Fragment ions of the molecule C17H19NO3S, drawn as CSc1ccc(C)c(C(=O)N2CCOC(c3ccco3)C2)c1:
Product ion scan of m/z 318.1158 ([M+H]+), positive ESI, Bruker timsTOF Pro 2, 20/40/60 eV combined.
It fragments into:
    165.037 / 1.00 (C9H9OS+)
    137.042 / 0.57 (C8H9S+)
    231.084 / 0.20
    122.019 / 0.14 (C7H6S+)
    91.055 / 0.09 (C7H7+)
    318.116 / 0.09 (C17H20NO3S+)
    121.011 / 0.06 (C7H5S+)
    104.062 / 0.06
    250.090 / 0.06 (C13H16NO2S+)
    103.055 / 0.05 (C8H7+)
    163.058 / 0.04
    97.011 / 0.04
    116.062 / 0.03
    166.078 / 0.03
    77.039 / 0.03 (C6H5+)
    93.071 / 0.03 (C7H9+)
CCS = 172.6
